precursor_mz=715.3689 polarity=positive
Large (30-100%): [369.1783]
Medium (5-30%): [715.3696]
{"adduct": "[2M+Na]+", "neutral_mass": "346.1893", "formula": "C19H26N2O4", "fragments": "369.1783 C19H26N2NaO4+", "instrument": "Bruker timsTOF Pro 2", "collision_energy": "20 eV", "ccs": "260.0"}
